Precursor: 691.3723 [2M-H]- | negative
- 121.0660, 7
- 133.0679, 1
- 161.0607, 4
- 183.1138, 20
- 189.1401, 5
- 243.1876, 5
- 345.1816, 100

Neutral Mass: 346.1893
Formula: C19H26N2O4
Smiles: Cc1cc(C)cc(OCC(=O)N2CCN(C(C(=O)O)C3CC3)CC2)c1
Instrument: Bruker timsTOF Pro 2
Collision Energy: 60 eV
Ccs: 262.3
